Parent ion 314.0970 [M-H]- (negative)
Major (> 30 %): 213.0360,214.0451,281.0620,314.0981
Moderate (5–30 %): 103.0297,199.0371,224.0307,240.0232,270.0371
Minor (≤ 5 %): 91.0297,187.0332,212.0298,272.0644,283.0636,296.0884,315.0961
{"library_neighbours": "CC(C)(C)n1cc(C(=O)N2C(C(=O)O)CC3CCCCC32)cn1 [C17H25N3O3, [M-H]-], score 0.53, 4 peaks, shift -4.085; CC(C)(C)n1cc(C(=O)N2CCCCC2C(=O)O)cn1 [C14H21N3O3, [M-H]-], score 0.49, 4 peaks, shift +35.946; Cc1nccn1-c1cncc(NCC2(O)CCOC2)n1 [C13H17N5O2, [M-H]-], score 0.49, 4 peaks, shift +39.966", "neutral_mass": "315.1041", "formula": "C16H17N3O2S", "fragments": "281.0620 C15H11N3OS-; 270.0371 C13H8N3O2S-; 214.0451 C11H8N3S-", "groups": "amide, methoxy, pyridine, thiophene, imidazole", "smiles": "COC(CC)C(=O)Nc1c(-c2cccs2)nc2ccccn12", "instrument": "Bruker timsTOF Pro 2", "collision_energy": "40 eV", "ccs": "174.8"}
